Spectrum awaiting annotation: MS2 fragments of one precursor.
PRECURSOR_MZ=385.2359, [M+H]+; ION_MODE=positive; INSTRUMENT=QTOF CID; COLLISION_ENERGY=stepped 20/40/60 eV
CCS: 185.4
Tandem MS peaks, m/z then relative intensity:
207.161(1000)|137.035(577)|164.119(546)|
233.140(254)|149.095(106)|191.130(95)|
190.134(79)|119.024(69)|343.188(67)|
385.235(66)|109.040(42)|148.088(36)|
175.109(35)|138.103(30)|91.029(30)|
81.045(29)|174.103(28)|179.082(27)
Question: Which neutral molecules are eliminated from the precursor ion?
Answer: C3H6 (propene) to 343.188
Question: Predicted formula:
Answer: C20H28N6O2
Question: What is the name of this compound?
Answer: 4-[4-(propan-2-yl)pyrimidin-2-yl]-N-[2-(propan-2-yloxy)pyridin-3-yl]piperazine-1-carboxamide
Question: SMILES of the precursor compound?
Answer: CC(C)Oc1ncccc1NC(=O)N1CCN(c2nccc(C(C)C)n2)CC1
